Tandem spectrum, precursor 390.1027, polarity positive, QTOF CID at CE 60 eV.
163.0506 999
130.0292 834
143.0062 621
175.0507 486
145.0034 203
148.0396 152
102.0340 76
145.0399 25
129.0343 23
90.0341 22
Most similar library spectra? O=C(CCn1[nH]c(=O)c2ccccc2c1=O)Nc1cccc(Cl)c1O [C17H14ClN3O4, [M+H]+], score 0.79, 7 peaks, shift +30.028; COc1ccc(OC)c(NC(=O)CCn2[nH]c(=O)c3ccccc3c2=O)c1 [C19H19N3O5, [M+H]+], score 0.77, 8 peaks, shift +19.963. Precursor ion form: [M+H]+. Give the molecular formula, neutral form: C19H17ClFN3O3. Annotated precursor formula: C19H18ClFN3O3+. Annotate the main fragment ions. 175.0507 C9H7N2O2+; 163.0506 C8H7N2O2+; 143.0062 C7H5ClF+. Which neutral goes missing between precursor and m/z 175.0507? C10H11ClFNO. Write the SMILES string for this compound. C(c1c(F)cccc1Cl)N(C)C(=O)CCn1[nH]c(=O)c2ccccc2c1=O.
